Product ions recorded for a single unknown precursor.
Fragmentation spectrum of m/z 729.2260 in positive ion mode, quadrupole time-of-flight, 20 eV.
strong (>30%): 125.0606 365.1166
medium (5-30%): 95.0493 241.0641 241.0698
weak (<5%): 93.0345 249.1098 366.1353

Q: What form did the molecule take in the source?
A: [2M+H]+
Q: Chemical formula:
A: C17H20N2O5S
Q: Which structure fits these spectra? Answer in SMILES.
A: COCC(NS(=O)(=O)c1ccc2c(c1)CCCC(=O)N2)c1ccco1
